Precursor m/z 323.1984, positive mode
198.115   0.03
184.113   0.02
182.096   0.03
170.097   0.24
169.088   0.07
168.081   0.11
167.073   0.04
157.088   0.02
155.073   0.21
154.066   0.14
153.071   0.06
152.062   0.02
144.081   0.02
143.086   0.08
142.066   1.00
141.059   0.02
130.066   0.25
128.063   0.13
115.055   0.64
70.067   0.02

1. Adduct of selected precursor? [M+H]+
2. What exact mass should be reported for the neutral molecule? 322.1906
3. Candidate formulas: C18H22N6 (+1.6 ppm), C15H23FN6O (-1.9 ppm), C17H32ClFS (+4.3 ppm), C15H26N6S (-8.8 ppm), C17H29F3S (-9.6 ppm); 24 CHNOPSFCl formulas within 10 ppm
4. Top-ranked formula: C18H22N6
5. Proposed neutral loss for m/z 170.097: C6H11N5
6. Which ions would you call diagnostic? 130.066 = indolylmethyl (quinolinium)
7. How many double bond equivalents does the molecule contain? 11
8. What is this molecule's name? 3-{1-[(1-cyclopropyl-1H-1,2,3,4-tetrazol-5-yl)methyl]piperidin-4-yl}-1H-indole
9. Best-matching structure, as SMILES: c1cccc2c(C3CCN(Cc4nnnn4C4CC4)CC3)c[nH]c12
10. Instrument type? Bruker timsTOF Pro 2
11. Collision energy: 60 eV
12. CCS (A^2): 186.6
